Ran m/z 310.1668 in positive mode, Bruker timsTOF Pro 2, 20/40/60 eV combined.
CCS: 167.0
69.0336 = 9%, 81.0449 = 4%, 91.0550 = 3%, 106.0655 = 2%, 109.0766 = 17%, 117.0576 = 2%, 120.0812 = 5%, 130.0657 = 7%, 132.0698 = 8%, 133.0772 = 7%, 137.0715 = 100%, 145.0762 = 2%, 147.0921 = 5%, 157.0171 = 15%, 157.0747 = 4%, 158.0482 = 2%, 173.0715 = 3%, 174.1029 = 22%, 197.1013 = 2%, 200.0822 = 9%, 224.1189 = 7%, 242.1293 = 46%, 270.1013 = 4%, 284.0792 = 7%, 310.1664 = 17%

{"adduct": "[M+H]+", "candidate_formulas": "C17H19N5O (+1.8 ppm), C13H25ClFN3O2 (-7.8 ppm), C14H23N5OS (-9.1 ppm); 21 CHNOPSFCl formulas within 10 ppm", "formula": "C17H19N5O", "smiles": "c1ccc(-n2nccc2NC(=O)CCCn2cccn2)c(C)c1"}
